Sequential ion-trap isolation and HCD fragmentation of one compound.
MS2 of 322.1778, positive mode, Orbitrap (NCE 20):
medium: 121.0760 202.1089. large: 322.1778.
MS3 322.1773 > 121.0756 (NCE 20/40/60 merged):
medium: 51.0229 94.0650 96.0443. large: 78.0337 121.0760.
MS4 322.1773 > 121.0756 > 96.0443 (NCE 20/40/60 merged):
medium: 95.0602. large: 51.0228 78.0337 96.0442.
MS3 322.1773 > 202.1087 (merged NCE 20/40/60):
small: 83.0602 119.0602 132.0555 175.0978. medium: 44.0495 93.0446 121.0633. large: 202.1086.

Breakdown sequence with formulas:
C17H20N7+ -(C10H11N5)-> C7H9N2+
C17H20N7+ -(C7H8N2)-> C10H12N5+
State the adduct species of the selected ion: [M+H]+
Anyone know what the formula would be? C17H19N7
Inferred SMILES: Cc1cnn(-c2cc(N3CCN(c4ccccn4)CC3)ncn2)c1
